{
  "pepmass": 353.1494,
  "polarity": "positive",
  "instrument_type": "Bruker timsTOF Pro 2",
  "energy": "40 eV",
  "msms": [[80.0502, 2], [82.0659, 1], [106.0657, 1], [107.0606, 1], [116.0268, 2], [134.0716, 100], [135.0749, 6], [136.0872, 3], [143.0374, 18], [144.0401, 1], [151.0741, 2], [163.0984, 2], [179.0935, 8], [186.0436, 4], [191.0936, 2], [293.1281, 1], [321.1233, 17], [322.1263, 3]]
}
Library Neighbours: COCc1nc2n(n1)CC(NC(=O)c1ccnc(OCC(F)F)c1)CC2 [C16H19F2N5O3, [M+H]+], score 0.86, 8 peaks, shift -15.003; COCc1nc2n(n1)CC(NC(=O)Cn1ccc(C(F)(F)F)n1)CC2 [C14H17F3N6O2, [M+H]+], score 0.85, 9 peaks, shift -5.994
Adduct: [M+H]+
Formula: C15H21ClN6O2
Neutral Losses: CH4O (methanol) to 321.1233
Rdbe: 8
Smiles: COCc1nc2n(n1)CC(NC(=O)Cn1nc(C)c(Cl)c1C)CC2
